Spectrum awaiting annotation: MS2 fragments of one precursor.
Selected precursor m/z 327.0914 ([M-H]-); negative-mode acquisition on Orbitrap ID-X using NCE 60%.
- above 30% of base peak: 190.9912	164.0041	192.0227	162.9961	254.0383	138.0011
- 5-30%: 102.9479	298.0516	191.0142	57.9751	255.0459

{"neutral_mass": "328.0994", "precursor_ion": "C16H15N4O2S-", "fragments": "298.0516 C14H10N4O2S-; 254.0383 C13H8N3OS-; 190.9912 C8H3N2O2S-; 164.0041 C7H4N2OS-; 162.9961 C7H3N2OS-", "formula": "C16H16N4O2S", "rdbe": "11", "groups": "amide, benzene ring, thiazole, pyrimidine", "smiles": "CCOc1ccc2nc(NC(=O)c3ncnc(C)c3C)sc2c1", "name": "N-(6-Ethoxy-1,3-benzothiazol-2-yl)-5,6-dimethylpyrimidine-4-carboxamide"}
